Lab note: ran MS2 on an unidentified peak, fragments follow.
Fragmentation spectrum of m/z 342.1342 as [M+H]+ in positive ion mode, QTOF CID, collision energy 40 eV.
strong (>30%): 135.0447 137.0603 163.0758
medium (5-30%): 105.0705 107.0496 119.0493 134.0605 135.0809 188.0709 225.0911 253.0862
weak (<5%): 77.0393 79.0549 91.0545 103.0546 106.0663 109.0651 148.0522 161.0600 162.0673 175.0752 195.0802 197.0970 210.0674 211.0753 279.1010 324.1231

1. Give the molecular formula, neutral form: C19H19NO5
2. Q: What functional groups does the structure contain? carboxylic acid; amide; methoxy; benzene ring
3. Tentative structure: COc1ccc2c(c1)OCC(C(=O)NCc1cccc(C(=O)O)c1)C2
